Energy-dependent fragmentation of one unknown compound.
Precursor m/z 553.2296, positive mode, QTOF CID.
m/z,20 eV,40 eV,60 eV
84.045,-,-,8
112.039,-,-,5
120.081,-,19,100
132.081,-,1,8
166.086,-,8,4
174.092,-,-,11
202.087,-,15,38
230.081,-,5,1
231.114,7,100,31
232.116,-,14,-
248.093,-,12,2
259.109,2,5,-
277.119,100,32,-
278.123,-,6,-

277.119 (C14H17N2O4+) dominates at low energy and 120.081 (C8H10N+) at high energy.
Ion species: [2M+H]+. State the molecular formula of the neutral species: C14H16N2O4. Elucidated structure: O=C1CC(C(=O)NC(Cc2ccccc2)C(=O)O)CN1.
